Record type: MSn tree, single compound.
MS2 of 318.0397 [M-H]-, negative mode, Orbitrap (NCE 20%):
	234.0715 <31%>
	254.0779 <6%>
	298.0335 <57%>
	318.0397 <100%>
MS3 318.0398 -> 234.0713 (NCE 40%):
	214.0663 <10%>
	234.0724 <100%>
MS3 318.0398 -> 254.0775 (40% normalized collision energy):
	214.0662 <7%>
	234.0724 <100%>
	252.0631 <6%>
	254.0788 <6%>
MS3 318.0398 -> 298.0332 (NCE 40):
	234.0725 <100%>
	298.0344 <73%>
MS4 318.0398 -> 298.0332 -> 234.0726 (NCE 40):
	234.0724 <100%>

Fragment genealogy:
C16H10F2NO2S- -(FH)-> C16H9FNO2S-
{"formula": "C16H11F2NO2S", "smiles": "c1cccc2ccc(NS(=O)(=O)c3c(F)cccc3F)cc12", "name": "2,6-difluoro-N-(2-naphthyl)benzenesulfonamide"}
